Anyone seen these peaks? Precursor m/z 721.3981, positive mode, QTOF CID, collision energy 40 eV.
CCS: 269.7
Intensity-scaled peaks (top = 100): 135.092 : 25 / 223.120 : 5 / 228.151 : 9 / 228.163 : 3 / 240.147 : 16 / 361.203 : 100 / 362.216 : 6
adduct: [2M+H]+
formula: C22H24N4O
fragments: 361.203 C22H25N4O+, 228.151 C14H18N3+, 135.092 C8H11N2+
smiles: O=C(Nc1ccccc1)C(NCc1cc2n(n1)CCCC2)c1ccccc1
name: N,2-diphenyl-2-[({4H,5H,6H,7H-pyrazolo[1,5-a]pyridin-2-yl}methyl)amino]acetamide
